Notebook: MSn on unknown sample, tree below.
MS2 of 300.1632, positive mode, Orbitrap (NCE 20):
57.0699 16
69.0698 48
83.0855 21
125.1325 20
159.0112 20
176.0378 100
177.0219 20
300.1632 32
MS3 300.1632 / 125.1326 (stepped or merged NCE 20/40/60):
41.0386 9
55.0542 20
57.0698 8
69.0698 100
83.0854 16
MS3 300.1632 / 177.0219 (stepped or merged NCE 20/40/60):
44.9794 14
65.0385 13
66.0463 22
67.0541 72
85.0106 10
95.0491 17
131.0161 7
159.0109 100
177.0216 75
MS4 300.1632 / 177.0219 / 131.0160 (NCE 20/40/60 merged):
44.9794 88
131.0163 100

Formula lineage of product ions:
C15H26NO3S+, minus C6H9NO3S gives C9H17+
ADDUCT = [M+H]+
FORMULA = C15H25NO3S
SMILES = CCC(NC(=O)CC1C=CS(=O)(=O)C1)C1CCCCC1
